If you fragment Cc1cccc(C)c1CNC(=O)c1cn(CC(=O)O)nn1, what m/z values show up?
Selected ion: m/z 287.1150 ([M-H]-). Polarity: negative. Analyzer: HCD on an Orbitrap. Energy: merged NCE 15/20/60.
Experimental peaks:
287.114:13 243.124:4 215.118:100 186.092:29 172.112:5 130.066:3 105.071:2 97.040:31 95.025:5 54.034:5 41.998:32
